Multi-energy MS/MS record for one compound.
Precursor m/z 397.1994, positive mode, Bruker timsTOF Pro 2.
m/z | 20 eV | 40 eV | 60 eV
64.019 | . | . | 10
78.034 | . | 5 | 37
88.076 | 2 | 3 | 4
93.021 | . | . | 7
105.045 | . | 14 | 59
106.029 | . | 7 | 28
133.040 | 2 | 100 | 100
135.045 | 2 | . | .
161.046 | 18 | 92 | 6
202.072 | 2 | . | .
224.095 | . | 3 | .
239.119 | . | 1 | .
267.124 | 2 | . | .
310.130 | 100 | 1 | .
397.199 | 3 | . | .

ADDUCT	[M+H]+
FRAGMENTS	310.130 C16H16N5O2+, 161.046 C7H5N4O+, 78.034 C5H4N+
FORMULA	C20H24N6O3
SMILES	COc1ccc(C(CNC(=O)c2cnc3c(c2)nnn3C)N2CCOCC2)cc1
